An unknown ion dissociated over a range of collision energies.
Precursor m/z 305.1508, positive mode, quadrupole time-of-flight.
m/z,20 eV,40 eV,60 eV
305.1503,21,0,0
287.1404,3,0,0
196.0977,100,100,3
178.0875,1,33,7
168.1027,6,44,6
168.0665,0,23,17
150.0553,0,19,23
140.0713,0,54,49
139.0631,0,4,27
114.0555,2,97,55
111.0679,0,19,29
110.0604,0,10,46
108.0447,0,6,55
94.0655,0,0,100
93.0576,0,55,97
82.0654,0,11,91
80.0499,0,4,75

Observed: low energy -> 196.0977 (C10H14NO3+) base peak; high energy -> 94.0655 (C6H8N+) base peak.
1. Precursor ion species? [M+H]+
2. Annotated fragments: 196.0977 C10H14NO3+; 178.0875 C10H12NO2+; 168.1027 C9H14NO2+; 168.0665 C8H10NO3+; 150.0553 C8H8NO2+; 140.0713 C7H10NO2+; 139.0631 C7H9NO2+; 114.0555 C5H8NO2+
3. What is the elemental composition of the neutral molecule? C16H20N2O4
4. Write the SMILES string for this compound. O=C(Nc1ccccc1O)C1CCN(C2CCOC2=O)CC1
